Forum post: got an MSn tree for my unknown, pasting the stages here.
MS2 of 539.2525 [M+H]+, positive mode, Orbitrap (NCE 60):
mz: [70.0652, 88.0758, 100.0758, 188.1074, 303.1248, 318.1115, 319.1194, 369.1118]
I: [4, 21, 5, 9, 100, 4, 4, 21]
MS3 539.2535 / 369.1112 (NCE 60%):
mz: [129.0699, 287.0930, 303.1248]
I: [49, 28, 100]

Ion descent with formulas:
C28H36ClN6O3+, minus C9H18N2O gives C19H18ClN4O2+
Formula	C28H35ClN6O3
Smiles	COc1c(Nc2ncc(Cl)c(NC3C4C=CC(C4)C3C(N)=O)n2)ccc2c1CCC(N1CCOCC1)CC2
